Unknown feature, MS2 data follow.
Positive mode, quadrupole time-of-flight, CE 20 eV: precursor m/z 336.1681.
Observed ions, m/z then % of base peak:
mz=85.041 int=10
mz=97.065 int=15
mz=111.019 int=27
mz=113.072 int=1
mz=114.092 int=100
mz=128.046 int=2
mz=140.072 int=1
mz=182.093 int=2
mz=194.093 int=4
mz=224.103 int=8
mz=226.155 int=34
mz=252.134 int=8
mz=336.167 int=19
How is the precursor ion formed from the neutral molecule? [M+H]+
What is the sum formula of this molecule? C15H21N5O4
Structural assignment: CC(C)c1noc(C(NC(=O)Nc2ccon2)C2CCOCC2)n1
